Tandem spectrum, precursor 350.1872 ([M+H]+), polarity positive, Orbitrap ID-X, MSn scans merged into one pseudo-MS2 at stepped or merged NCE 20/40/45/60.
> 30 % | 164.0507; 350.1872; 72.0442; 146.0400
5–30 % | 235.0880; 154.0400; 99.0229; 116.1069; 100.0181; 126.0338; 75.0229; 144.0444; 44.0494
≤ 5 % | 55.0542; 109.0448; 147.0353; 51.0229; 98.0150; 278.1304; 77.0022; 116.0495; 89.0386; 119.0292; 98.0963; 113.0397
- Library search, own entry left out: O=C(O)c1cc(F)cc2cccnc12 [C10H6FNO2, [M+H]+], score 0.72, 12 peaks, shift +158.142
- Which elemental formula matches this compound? C18H24FN3O3
- SMILES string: CC1(C)CN(CCNC(=O)C2CC(=O)Nc3cc(F)ccc32)CCO1
